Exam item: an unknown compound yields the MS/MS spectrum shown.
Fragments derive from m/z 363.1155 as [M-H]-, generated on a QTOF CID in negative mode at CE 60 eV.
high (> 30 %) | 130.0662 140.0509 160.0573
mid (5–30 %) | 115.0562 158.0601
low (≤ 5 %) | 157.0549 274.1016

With [M-H]- as the ion type, we get M = 363.1155 + 1.0073 = 364.1228.
Candidates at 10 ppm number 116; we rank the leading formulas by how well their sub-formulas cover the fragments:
C14H17FN8OS -0.6 ppm, 100%
C12H19F2N6O3P +0.9 ppm, 100%
C21H17FN2O3 +1.3 ppm, 100%
C18H18F2N2O4 -1.9 ppm, 100%
C11H15F3N8O3 +2.3 ppm, 100%
Although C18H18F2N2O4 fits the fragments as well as C21H17FN2O3 does, the formula is C21H17FN2O3 (+1.3 ppm, RDBE 14).
Subformula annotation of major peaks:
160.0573 C10H7FN-, loss of C11H9NO3
158.0601 C10H8NO-, loss of C11H8FNO2
140.0509 C10H6N-, loss of C11H10FNO3
130.0662 C9H8N-, loss of C12H8FNO3
Annotated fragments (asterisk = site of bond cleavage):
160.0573 *c1cc(C)nc2cc(F)ccc12
140.0509 *c1ccc2c(*)cc(C)nc2c1
130.0662 *NC1(*)Cc2ccccc2C1
Final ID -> Cc1cc(C(=O)NC2(C(=O)O)Cc3ccccc3C2)c2ccc(F)cc2n1 | C21H17FN2O3
